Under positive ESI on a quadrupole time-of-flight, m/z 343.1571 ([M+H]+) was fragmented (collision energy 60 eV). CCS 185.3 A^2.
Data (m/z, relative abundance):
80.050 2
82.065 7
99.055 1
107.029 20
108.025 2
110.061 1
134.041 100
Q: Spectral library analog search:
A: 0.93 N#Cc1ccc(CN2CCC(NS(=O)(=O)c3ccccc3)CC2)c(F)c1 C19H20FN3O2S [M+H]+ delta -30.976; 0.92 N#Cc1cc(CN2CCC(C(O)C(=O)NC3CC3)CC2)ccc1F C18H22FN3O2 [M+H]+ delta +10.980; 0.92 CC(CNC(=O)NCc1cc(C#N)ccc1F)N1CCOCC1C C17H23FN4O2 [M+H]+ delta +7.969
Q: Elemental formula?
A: C18H19FN4O2
Q: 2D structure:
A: Cc1cc(NC(=O)C2CCN(Cc3ccc(C#N)cc3F)CC2)no1
